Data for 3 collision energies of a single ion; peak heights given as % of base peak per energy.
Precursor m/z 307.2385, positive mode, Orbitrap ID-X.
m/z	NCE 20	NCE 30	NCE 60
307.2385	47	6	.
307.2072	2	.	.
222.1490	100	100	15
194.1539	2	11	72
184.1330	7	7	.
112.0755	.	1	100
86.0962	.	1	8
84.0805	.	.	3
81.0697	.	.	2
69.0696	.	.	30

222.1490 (C13H20NO2+) rules the low-energy spectrum, and 112.0755 (C6H10NO+) rules the high-energy one.
adduct: [M+H]+
formula: C18H30N2O2
smiles: O=C(C1CCC(C(=O)N2CCCCC2)CC1)N1CCCCC1
